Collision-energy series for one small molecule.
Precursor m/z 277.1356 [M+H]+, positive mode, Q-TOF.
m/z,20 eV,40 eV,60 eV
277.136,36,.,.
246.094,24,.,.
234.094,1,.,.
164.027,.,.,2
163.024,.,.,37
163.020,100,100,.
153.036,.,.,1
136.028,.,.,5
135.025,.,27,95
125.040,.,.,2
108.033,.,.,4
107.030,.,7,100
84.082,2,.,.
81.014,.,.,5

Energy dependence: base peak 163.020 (C9H4FO2+) at low CE -> 107.030 (C7H4F+) at high CE.
1. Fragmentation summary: 246.094 C14H13FNO2+, 163.020 C9H4FO2+, 135.025 C8H4FO+, 107.030 C7H4F+
2. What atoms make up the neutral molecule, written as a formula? C15H17FN2O2
3. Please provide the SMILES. CNC1CCN(C(=O)c2ccc(F)c3occc23)CC1
